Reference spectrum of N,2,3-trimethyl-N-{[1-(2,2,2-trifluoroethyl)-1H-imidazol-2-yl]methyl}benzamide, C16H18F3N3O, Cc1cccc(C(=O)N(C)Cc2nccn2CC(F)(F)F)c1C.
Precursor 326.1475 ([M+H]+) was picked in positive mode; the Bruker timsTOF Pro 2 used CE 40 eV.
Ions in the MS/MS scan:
-----
#1 [77.0387:44] C6H5+
#2 [79.0543:66]
#3 [103.0548:39] C8H7+
#4 [105.0704:644] C8H9+
#5 [133.0655:999] C9H9O+
#6 [163.0486:39] C6H6F3N2+
-----
Ion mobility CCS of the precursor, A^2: 171.7
